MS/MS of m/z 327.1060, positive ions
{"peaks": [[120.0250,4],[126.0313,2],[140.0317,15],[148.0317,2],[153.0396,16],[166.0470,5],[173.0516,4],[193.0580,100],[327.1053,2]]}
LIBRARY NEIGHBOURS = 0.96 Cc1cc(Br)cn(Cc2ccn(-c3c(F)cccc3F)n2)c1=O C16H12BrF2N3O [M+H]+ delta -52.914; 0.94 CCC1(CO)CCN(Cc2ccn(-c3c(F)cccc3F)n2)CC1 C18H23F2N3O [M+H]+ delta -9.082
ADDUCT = [M+H]+
CANDIDATE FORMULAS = C17H12F2N4O (+2.5 ppm), C12H21ClFN2O3P (+7.6 ppm), C12H15FN6O2S (+8.0 ppm); 69 CHNOPSFCl formulas within 10 ppm
FORMULA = C17H12F2N4O
FRAGMENTS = 193.0580 C10H7F2N2+
RDBE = 13
SMILES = Cc1ccn(Cc2ccn(-c3c(F)cccc3F)n2)c(=O)c1C#N
INSTRUMENT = Bruker timsTOF Pro 2
COLLISION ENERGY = 20/40/60 eV combined
CCS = 171.2
